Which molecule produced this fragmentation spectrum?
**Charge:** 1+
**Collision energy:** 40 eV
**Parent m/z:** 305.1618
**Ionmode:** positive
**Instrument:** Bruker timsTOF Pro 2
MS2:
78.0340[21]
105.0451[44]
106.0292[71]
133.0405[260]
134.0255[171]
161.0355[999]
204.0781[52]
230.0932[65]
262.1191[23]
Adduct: [M+H]+. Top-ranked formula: C15H20N4O3. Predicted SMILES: Cc1noc2ncc(C(=O)N3CCN(CC(C)O)CC3)cc12.
